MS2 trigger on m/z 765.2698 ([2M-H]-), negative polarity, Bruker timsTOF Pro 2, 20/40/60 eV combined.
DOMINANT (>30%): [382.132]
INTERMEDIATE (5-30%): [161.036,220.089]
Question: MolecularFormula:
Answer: C22H17N5O2
Question: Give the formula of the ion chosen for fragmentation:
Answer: C44H33N10O4-
Question: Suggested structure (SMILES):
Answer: NC(=O)c1ccc(NC(=O)c2cn(-c3ccccc3)nc2-c2cccnc2)cc1
